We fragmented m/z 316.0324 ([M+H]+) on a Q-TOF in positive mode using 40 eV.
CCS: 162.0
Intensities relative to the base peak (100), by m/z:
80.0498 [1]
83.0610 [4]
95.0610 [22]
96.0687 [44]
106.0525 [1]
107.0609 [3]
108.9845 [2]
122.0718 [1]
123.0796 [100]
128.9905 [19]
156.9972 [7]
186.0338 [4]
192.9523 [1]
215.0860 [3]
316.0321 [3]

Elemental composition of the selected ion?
C12H12ClFN3O2S+
Looking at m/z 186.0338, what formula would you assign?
C6H8N3O2S+
Anyone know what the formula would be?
C12H11ClFN3O2S
Determine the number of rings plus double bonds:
8
Tentative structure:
Cc1cc(C)nc(NS(=O)(=O)c2cc(F)ccc2Cl)n1
